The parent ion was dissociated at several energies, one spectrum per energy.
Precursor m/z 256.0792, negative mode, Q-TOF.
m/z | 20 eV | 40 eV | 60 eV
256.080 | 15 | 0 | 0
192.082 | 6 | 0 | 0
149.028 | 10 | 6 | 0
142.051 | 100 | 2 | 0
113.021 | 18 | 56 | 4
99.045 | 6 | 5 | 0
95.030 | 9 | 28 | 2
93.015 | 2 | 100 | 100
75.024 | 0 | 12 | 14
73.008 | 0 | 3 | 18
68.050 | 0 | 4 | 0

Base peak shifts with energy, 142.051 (C6H8NO3-) first, then 93.015 (C6H2F-) at the top of the ramp.
{"adduct": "[M-H]-", "formula": "C12H13F2NO3", "smiles": "CC(C)C(NC(=O)c1c(F)cccc1F)C(=O)O", "name": "(2S)-2-[(2,6-difluorophenyl)formamido]-3-methylbutanoic acid"}
